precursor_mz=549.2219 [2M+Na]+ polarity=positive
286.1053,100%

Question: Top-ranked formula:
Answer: C14H17NO4
Question: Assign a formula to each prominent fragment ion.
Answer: 286.1053 C14H17NNaO4+
Question: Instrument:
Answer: Bruker timsTOF Pro 2
Question: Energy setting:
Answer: stepped 20/40/60 eV
Question: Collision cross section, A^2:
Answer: 236.8
